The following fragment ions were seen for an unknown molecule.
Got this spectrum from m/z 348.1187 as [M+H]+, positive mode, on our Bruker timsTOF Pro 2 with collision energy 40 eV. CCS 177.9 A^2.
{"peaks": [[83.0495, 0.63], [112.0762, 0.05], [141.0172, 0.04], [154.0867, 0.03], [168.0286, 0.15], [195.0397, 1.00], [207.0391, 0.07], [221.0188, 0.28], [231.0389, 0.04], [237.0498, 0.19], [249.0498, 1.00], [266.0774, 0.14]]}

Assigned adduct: [M+H]+. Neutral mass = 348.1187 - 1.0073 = 347.1114 Da.
Accurate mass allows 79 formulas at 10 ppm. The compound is C17H18FN3O2S (+3.0 ppm, 10 rings plus double bonds).
Consistent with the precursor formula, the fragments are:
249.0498 C12H10FN2OS+, loss of C5H9NO
237.0498 C11H10FN2OS+, loss of C6H9NO
221.0188 C10H6FN2OS+, loss of C7H13NO
195.0397 C9H8FN2S+, loss of C8H11NO2
83.0495 C5H7O+, loss of C12H12FN3OS
Annotated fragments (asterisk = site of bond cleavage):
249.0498 *CCC(=O)Nc1scnc1-c1ccc(F)cc1
237.0498 *CC(=O)Nc1scnc1-c1ccc(F)cc1
221.0188 *C(=O)Nc1scnc1-c1ccc(F)cc1
195.0397 *Nc1scnc1-c1ccc(F)cc1
Here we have N-[4-(4-fluorophenyl)-1,3-thiazol-5-yl]-3-[(2-methylcyclopropyl)formamido]propanamide, C17H18FN3O2S, whose SMILES is CC1CC1C(=O)NCCC(=O)Nc1scnc1-c1ccc(F)cc1.
